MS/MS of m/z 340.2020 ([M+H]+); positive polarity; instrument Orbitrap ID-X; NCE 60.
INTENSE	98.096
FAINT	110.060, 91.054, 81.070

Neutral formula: C20H25N3O2. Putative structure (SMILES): Cc1cccnc1OCC1CCN(C(=O)NCc2ccccc2)CC1.
